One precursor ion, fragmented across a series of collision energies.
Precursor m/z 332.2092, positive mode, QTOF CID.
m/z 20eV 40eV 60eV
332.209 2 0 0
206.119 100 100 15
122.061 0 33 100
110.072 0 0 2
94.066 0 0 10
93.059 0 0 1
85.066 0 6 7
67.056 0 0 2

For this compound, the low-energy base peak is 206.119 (C12H16NO2+) and the high-energy base peak is 122.061 (C7H8NO+).
Which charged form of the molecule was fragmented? [M+H]+. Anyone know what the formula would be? C17H25N5O2. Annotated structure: Cc1nnc(C(C)NC(=O)c2cc(C)n(C3CCCOC3)c2C)[nH]1.
